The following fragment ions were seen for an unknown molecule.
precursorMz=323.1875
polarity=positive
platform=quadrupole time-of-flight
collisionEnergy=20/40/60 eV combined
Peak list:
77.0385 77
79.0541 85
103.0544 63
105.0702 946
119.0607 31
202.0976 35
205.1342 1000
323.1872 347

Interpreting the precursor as [M+H]+ gives M = 323.1875 - 1.0073, i.e. 322.1802 Da.
10 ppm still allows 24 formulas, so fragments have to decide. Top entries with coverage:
C16H23FN4O2 -0.9 ppm, 100%
C19H22N4O +2.7 ppm, 100%
C16H26N4OS -7.8 ppm, 100%
Rather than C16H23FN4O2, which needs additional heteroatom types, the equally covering C19H22N4O is selected (+2.7 ppm, RDBE 11).
Main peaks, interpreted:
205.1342 C12H17N2O+, loss of C7H6N2
202.0976 C11H12N3O+, loss of C8H11N
119.0607 C7H7N2+, loss of C12H16N2O
105.0702 C8H9+, loss of C11H14N4O
103.0544 C8H7+, loss of C11H16N4O
79.0541 C6H7+, loss of C13H16N4O
77.0385 C6H5+, loss of C13H18N4O; phenyl
Substructures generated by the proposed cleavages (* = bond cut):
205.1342 *CCCNC(=O)NCc1cccc(C)c1
202.0976 *C(=O)NCCCn1cnc2ccccc21
119.0607 *n1cnc2ccccc21
105.0702 *Cc1cccc(C)c1
Structure: Cc1cccc(CNC(=O)NCCCn2cnc3ccccc32)c1 (C19H22N4O).
